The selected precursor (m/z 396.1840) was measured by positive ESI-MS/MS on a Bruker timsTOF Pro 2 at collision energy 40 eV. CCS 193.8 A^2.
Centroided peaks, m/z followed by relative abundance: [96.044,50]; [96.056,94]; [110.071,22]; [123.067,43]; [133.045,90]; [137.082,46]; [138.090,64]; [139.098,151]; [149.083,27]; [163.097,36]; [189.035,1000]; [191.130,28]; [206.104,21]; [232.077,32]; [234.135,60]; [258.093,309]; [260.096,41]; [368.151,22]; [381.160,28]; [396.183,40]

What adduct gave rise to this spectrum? [M+H]+. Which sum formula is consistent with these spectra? C21H22FN5O2. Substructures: amide, tertiary amine, aniline nitrogen, benzene ring, pyrrolidine, furan, pyrimidine. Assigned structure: CN(Cc1nccc(N)n1)C1CCN(C(=O)c2ccc(-c3ccccc3F)o2)C1.
